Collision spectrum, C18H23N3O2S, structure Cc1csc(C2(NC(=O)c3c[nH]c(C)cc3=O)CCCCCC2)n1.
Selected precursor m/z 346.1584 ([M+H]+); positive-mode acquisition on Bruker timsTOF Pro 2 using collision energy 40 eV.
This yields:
strong (>30%): 194.101 [C11H16NS+]
medium (5-30%): 112.022 [C5H6NS+] 113.030 [C5H7NS+] 114.038 136.040 [C7H6NO2+] 126.038 [C6H8NS+] 196.098
weak (<5%): 100.023 [C4H6NS+] 81.070 [C6H9+] 140.054 [C7H10NS+] 152.054 [C8H10NS+] 153.065 [C7H9N2O2+]
Collision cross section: 182.2
